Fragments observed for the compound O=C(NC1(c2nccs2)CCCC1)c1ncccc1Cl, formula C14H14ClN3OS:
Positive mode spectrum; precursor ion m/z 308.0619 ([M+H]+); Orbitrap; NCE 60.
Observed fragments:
58.9948 -> 4
67.0539 -> 40 = C5H7+
86.0055 -> 81 = C3H4NS+
98.0055 -> 8 = C4H4NS+
118.0647 -> 3
119.0726 -> 3
123.0133 -> 3 = C6H5NS+
124.0212 -> 14 = C6H6NS+
130.0051 -> 29
137.0290 -> 5 = C7H7NS+
150.0368 -> 7 = C8H8NS+
152.0525 -> 100 = C8H10NS+
